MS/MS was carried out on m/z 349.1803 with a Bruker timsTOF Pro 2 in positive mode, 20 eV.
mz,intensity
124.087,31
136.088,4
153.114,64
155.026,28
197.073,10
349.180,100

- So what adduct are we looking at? [M+H]+
- Determine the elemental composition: C18H25ClN4O
- Anyone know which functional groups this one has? secondary amine, benzene ring, aryl chloride
- Suggested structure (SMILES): CC(C)Oc1ccc(C(C)NCc2nnc3n2CCCC3)cc1Cl
